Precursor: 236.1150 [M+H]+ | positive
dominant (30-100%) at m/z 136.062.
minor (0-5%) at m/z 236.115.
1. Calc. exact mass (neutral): 235.1069
2. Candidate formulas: C7H14FN5O3 (-1.5 ppm), C10H13N5O2 (+3.4 ppm), C8H18N3O3P (-3.6 ppm), C9H18ClN3O2 (-4.4 ppm)
3. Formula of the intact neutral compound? C10H13N5O2
4. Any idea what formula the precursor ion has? C10H14N5O2+
5. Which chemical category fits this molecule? Purine 2,3-dideoxyribonucleosides
6. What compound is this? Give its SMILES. n1cn(C2CCC(CO)O2)c2ncnc(N)c12
7. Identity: 2',3'-Dideoxyadenosine
8. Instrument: Orbitrap ID-X
9. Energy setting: NCE 15%
